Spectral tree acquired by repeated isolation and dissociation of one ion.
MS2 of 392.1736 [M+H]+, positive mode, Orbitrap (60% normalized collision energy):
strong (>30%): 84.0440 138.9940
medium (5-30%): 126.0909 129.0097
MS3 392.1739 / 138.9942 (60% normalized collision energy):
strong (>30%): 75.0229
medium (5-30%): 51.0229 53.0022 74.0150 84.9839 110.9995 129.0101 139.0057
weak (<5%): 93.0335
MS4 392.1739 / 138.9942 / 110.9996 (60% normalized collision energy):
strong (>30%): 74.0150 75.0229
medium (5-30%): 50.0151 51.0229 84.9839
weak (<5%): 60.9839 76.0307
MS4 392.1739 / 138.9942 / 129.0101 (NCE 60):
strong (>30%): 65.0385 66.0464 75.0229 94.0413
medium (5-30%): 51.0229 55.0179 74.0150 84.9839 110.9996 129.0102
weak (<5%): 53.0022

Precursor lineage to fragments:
C20H27ClN3O3+, minus C13H23N3O2 gives C7H4ClO+, minus CO gives C6H4Cl+
{"formula": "C20H26ClN3O3", "smiles": "CC(C)N1CC(NC(=O)C2CCCN(C(=O)c3ccc(Cl)cc3)C2)CC1=O"}
